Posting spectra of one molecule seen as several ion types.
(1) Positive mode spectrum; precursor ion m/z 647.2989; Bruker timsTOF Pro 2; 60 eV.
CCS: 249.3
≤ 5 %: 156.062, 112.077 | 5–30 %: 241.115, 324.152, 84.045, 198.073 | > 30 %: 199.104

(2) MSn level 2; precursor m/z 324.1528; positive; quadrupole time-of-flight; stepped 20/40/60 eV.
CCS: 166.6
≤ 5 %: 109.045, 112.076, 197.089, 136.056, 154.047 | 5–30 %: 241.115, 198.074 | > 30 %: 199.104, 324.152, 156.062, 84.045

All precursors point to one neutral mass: 323.1458 from 647.2989 as [2M+H]+, 323.1455 from 324.1528 as [M+H]+.
Q: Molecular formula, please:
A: C16H19F2N3O2
Q: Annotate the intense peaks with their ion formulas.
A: from the [M+H]+ precursor, 241.115 C12H15F2N2O+; 199.104 C10H13F2N2+; 156.062 C8H8F2N+; 109.045 C7H6F+; 84.045 C4H6NO+
Q: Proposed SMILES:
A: O=C1CCC(CC(=O)N2CCN(c3cccc(F)c3F)CC2)N1
Q: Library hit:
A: 5-{2-[4-(2,3-difluorophenyl)piperazin-1-yl]-2-oxoethyl}pyrrolidin-2-one
